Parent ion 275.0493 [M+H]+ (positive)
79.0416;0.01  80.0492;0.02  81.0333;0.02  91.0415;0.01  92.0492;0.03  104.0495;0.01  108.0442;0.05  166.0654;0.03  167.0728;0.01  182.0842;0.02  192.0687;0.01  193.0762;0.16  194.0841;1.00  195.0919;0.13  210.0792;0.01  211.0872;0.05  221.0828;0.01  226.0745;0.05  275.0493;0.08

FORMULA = C13H10N2O3S
FRAGMENTS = 195.0919 C13H11N2+; 194.0841 C13H10N2+; 193.0762 C13H9N2+
CLASS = Phenylbenzimidazoles
SMILES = O=S(=O)(O)c1ccc2nc(-c3ccccc3)[nH]c2c1
NAME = Ensulizole
INSTRUMENT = Orbitrap ID-X
COLLISION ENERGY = NCE 60
